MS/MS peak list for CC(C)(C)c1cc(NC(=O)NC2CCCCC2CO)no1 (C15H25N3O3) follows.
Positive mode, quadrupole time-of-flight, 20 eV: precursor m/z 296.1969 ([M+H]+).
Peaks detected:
95.0857: 7, 130.1232: 100, 141.1028: 27, 167.0822: 38, 184.1087: 18, 278.1861: 4, 296.1971: 27
